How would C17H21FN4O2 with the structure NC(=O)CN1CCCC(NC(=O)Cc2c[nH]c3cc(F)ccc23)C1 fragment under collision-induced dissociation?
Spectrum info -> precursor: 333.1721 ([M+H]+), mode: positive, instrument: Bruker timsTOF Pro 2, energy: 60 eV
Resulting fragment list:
| m/z | Intensity [%] | annotation |
| ---: | ---: | ---: |
| 81.0578 | 4 |  |
| 84.0812 | 8 | C5H10N+ |
| 94.0660 | 4 |  |
| 96.0814 | 79 | C6H10N+ |
| 101.0389 | 8 | C8H5+ |
| 128.0504 | 7 |  |
| 146.0409 | 3 | C9H5FN+ |
| 148.0565 | 100 | C9H7FN+ |
Collision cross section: 180.9
